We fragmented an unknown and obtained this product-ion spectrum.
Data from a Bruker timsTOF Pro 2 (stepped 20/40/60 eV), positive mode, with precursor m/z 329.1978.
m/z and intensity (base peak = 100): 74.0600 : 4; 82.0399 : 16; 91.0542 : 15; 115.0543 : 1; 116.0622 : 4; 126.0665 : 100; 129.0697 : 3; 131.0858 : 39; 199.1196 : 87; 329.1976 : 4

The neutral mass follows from [M+H]+ as 329.1978 - 1.0073 = 328.1905 Da.
Candidate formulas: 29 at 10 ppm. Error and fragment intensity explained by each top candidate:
C11H24N10S -0.3 ppm, 61%
C15H25FN4O3 -1.7 ppm, 98%
C18H24N4O2 +1.8 ppm, 100%
C11H21FN10O +6.5 ppm, 68%
C15H28N4O2S -8.5 ppm, 98%
Parsimony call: C18H24N4O2 (+1.8 ppm, RDBE 9) beats C15H25FN4O3, which covers the fragments equally but needs more heteroatom kinds.
Top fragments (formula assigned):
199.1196 C8H15N4O2+, loss of C10H10
131.0858 C10H11+, loss of C8H14N4O2
126.0665 C5H8N3O+, loss of C13H17NO
116.0622 C9H8+, loss of C9H17N4O2
91.0542 C7H7+, loss of C11H18N4O2; benzyl/tropylium
82.0399 C3H4N3+, loss of C15H21NO2
74.0600 C3H8NO+, loss of C15H17N3O
Fragment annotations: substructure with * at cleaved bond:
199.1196 *N(CCO)Cc1nnc2n1CCOC2
131.0858 *C1CCCc2ccccc21
126.0665 *c1nnc2n1CCOC2
116.0622 *CCCc1ccccc1*
Formula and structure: C18H24N4O2; N(CCO)(Cc1nnc2n1CCOC2)C1CCCc2ccccc21
Stereochemistry: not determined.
